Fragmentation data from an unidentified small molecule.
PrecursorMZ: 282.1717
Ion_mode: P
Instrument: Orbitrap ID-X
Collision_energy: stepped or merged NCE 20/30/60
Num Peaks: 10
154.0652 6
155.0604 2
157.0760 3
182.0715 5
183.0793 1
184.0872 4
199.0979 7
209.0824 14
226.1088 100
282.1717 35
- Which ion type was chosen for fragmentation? [M+H]+
- Exact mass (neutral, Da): 281.1640
- Formula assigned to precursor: C16H20N5+
- Assign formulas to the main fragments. 226.1088 C12H12N5+, 209.0824 C12H9N4+
- Ion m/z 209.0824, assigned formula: C12H9N4+
- Name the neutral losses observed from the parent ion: C4H8 (butene) to 226.1088
- What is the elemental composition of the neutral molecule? C16H19N5
- Compute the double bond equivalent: 10
- Assign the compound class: Organoheterocyclic compounds > Azoles > Pyrazoles
- Which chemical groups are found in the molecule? benzene ring; pyrazole; pyrimidine
- Output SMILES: Cc1ccc(-c2nn(C(C)(C)C)c3ncnc(N)c23)cc1
